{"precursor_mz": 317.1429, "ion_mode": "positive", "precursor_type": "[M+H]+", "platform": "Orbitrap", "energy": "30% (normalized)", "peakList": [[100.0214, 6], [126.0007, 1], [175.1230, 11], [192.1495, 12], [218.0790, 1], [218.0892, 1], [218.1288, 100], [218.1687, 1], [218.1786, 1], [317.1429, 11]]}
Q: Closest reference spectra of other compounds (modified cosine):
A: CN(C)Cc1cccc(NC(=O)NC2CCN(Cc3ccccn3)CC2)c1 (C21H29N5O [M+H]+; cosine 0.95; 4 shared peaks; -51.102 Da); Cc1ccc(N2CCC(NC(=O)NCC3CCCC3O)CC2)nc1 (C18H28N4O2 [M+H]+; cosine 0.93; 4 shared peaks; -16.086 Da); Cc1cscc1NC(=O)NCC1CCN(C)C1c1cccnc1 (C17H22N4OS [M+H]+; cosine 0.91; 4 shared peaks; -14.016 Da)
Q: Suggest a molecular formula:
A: C16H20N4OS
Q: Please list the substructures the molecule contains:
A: urea; pyridine; piperidine; thiophene
Q: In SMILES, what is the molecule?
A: C1CC(CNC(=O)Nc2cccs2)CCN1c1ccccn1
